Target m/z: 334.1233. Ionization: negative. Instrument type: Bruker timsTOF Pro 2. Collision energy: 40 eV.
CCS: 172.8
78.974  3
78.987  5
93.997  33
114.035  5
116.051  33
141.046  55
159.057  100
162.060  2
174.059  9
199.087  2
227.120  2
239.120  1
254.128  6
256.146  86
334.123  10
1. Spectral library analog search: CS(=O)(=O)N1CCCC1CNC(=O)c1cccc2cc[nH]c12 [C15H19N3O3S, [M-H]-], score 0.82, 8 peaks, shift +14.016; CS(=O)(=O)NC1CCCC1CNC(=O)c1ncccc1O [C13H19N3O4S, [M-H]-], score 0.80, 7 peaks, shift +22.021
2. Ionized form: [M-H]-
3. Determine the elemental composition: C16H21N3O3S
4. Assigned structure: CS(=O)(=O)N1CCC(CNC(=O)c2cccc3cc[nH]c23)CC1
